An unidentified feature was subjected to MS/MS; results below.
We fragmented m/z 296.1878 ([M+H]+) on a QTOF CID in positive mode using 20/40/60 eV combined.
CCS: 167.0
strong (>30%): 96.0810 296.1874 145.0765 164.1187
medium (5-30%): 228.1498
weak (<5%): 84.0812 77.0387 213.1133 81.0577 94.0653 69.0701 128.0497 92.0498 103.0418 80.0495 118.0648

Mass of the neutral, [M+H]+ basis: 296.1878 - 1.0073 = 295.1805 Da
Mass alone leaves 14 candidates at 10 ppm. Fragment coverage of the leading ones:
C14H22FN5O -1.1 ppm, 93%
C17H21N5 +2.8 ppm, 100%
C16H26ClN3 -3.4 ppm, 70%
C14H25N5S -8.6 ppm, 93%
The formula C17H21N5 best accounts for the observed fragments, at +2.8 ppm and RDBE 10.
The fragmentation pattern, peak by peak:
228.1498 C14H18N3+, loss of C3H4N2
164.1187 C9H14N3+, loss of C8H8N2
145.0765 C9H9N2+, loss of C8H13N3
96.0810 C6H10N+, loss of C11H12N4
84.0812 C5H10N+, loss of C12H12N4
Pieces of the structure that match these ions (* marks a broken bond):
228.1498 *CC1CCCN1Cc1nc2ccccc2n1C
164.1187 *CN1CCCC1Cn1cccn1
145.0765 *Cc1nc2ccccc2n1C
96.0810 *CC1CCCN1C*
Structure: Cn1c(CN2CCCC2Cn2cccn2)nc2ccccc21 (C17H21N5).
Stereo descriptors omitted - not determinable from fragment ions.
